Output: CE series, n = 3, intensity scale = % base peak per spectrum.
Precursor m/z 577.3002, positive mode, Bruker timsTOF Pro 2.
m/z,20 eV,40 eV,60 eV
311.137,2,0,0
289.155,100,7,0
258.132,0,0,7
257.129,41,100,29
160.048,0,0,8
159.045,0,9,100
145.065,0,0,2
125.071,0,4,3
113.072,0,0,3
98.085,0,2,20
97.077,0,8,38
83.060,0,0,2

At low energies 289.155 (C16H21N2O3+) dominates the spectrum; 159.045 (C10H7O2+) does so at high energies.
ADDUCT	[2M+H]+
FRAGMENTS	289.155 C16H21N2O3+, 257.129 C15H17N2O2+, 159.045 C10H7O2+, 98.085 C5H10N2+, 97.077 C5H9N2+
FORMULA	C16H20N2O3
SMILES	COCc1c(C(=O)N2CCNCC2C)oc2ccccc12
